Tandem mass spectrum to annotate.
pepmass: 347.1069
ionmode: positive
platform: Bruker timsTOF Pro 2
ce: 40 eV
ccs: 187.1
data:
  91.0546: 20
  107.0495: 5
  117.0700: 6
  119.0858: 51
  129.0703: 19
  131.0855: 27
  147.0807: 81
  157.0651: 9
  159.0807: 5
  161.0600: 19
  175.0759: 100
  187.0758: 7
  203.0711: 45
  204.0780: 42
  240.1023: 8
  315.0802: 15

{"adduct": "[M+H]+", "neutral_mass": "346.0987", "fragments": "204.0780 C12H12O3+; 203.0711 C12H11O3+; 175.0759 C11H11O2+; 147.0807 C10H11O+; 131.0855 C10H11+", "formula": "C17H18N2O4S", "groups": "methoxy; benzene ring", "smiles": "COC(C)c1nsc(Oc2ccc3c(C(C)C)cc(=O)oc3c2)n1", "name": "7-{[3-(1-methoxyethyl)-1,2,4-thiadiazol-5-yl]oxy}-4-(propan-2-yl)-2H-chromen-2-one"}
